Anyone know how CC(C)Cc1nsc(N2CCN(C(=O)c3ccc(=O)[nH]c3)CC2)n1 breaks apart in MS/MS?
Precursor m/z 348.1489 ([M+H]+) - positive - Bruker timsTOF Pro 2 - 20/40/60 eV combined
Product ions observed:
{"mz": [348.1494, 227.1330, 191.0820, 122.0240, 94.0292], "intensity": [60, 73, 7, 100, 18]}
CCS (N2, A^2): 189.2
